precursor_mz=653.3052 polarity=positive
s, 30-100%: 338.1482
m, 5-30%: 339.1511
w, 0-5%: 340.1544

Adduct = [2M+Na]+
Formula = C17H21N3O3
Instrument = Bruker timsTOF Pro 2
Collision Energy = 20 eV
Ccs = 252.2
